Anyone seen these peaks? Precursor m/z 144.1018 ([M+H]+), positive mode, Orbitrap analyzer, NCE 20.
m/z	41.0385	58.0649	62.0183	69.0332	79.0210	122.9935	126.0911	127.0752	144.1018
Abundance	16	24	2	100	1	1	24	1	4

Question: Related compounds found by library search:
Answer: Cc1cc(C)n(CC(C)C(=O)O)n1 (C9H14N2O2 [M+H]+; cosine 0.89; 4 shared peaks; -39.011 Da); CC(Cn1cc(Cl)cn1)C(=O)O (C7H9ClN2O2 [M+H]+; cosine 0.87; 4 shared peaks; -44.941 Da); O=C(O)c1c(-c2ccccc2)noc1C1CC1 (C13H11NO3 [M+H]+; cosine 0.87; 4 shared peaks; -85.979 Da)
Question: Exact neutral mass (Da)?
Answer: 143.0946
Question: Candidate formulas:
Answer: C7H13NO2 (-0.7 ppm)
Question: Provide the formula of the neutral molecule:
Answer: C7H13NO2
Question: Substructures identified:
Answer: amide; alcohol
Question: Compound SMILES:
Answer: C(NC(=O)C(=C)C)C(C)O
